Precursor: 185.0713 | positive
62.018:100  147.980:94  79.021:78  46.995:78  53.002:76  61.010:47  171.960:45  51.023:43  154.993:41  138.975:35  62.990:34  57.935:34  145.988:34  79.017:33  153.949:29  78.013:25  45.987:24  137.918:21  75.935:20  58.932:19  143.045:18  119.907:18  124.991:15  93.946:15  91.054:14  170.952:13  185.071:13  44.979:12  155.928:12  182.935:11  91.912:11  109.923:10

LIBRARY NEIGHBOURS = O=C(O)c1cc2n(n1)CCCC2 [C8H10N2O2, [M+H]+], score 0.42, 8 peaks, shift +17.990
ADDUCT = [M+H-H2O]+
CANDIDATE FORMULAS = C11H10N2O2 (+1.8 ppm), C6H13F3N2S (-2.8 ppm), C8H11FN2O3 (-3.9 ppm), C8H14ClF3 (+4.8 ppm)
FORMULA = C11H10N2O2
DIAGNOSTIC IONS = 91.054 = benzyl/tropylium
RDBE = 8
GROUPS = carboxylic acid, benzene ring, pyrazole
SMILES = O=C(O)c1cc(Cc2ccccc2)[nH]n1
NAME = 5-benzyl-1H-pyrazole-3-carboxylic Acid
INSTRUMENT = Orbitrap ID-X
COLLISION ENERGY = NCE 15/20/60 merged
